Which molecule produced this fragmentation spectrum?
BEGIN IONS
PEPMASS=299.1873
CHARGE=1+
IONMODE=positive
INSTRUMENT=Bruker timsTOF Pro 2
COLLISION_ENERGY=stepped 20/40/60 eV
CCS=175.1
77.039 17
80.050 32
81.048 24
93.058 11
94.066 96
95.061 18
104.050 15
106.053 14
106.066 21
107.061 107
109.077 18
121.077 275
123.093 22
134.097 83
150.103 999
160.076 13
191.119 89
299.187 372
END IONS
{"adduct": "[M+H]+", "formula": "C17H22N4O", "groups": "amide, tertiary amine, benzene ring, pyrazole", "smiles": "CCN(C(=O)CN1Cc2c[nH]nc2C(C)C1)c1ccccc1"}
